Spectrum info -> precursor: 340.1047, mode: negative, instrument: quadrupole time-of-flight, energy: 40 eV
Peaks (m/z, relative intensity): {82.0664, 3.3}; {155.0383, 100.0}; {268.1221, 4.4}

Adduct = [M-H]-
Formula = C15H20ClN3O4
Precursor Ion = C15H19ClN3O4-
Fragments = 268.1221 C13H19ClN3O-; 155.0383 C7H8ClN2-; 82.0664 C5H8N-
Smiles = CC(C)c1ncc(Cl)c(C(=O)N(CC(=O)O)C2CCOCC2)n1
